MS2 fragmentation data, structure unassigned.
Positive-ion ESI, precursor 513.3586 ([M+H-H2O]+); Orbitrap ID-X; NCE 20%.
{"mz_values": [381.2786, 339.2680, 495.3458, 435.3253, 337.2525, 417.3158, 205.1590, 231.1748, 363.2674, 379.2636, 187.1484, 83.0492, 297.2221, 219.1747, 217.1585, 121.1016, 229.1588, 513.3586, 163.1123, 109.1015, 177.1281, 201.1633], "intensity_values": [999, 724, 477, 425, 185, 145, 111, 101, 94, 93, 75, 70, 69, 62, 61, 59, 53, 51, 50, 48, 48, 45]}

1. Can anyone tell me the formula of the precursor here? C32H49O5+
2. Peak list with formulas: 495.3458 C32H47O4+; 435.3253 C30H43O2+; 381.2786 C26H37O2+; 339.2680 C24H35O+; 337.2525 C24H33O+
3. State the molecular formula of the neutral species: C32H50O6
4. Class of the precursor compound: Prenol lipids
5. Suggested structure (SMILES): CC(=O)OC(C1CC(C)C2=C3CC(O)C4C5(C)CCC(=O)C(C)(C)C5CCC4(C)C3(C)CC2O1)C(C)(C)O
6. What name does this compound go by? Alisol F 24-acetate
